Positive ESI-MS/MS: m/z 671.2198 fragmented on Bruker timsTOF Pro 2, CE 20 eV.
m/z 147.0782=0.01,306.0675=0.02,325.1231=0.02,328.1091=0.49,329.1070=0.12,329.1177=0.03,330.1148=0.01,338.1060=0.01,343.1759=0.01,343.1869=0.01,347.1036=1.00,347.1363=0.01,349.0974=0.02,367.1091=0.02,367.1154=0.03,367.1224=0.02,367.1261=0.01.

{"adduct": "[2M+Na]+", "formula": "C15H20N2O4S", "precursor_ion": "C30H40N4NaO8S2+", "fragments": "347.1036 C15H20N2NaO4S+", "groups": "sulfone; urea; benzene ring", "smiles": "c1cccc(OCC=C)c1CNC(=O)NC1CCS(=O)(=O)C1", "name": "3-(1,1-dioxo-1lambda6-thiolan-3-yl)-1-{[2-(prop-2-en-1-yloxy)phenyl]methyl}urea"}
